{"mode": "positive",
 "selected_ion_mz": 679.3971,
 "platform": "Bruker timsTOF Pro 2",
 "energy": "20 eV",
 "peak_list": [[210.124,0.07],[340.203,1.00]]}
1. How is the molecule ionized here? [2M+H]+
2. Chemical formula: C20H25N3O2
3. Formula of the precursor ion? C40H51N6O4+
4. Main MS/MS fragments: 340.203 C20H26N3O2+, 210.124 C10H16N3O2+
5. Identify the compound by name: 5,6-diethyl-N-methyl-3-oxo-N-(1,2,3,4-tetrahydronaphthalen-2-yl)-2,3-dihydropyridazine-4-carboxamide
6. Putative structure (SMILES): C(C)c1n[nH]c(=O)c(C(=O)N(C)C2CCc3ccccc3C2)c1CC
